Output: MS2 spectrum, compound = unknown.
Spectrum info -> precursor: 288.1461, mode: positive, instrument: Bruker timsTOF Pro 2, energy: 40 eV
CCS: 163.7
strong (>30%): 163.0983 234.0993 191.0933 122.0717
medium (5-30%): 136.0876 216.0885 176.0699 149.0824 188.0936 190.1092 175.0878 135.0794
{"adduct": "[M+H]+", "formula": "C14H17N5O2", "name": "3-(but-2-en-1-yl)-1,7,8-trimethyl-1H,2H,3H,4H,8H-imidazo[1,2-g]purine-2,4-dione", "smiles": "CC=CCn1c(=O)c2c(nc3n(C)c(C)cn23)n(C)c1=O"}
